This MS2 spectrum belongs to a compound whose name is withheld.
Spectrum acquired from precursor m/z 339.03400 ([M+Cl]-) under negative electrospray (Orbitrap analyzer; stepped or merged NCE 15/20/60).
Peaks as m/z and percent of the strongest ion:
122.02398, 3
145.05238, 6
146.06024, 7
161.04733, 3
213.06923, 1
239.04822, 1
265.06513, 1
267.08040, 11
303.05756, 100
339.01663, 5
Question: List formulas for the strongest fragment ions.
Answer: 303.05756 C12H16ClN2O3S-, 267.08040 C12H15N2O3S-
Question: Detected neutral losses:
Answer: ClH (hydrogen chloride) to 303.05756
Question: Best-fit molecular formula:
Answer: C12H17ClN2O3S
Question: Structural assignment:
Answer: CC(C)NS(=O)(=O)c1ccc(NC(=O)C(C)Cl)cc1
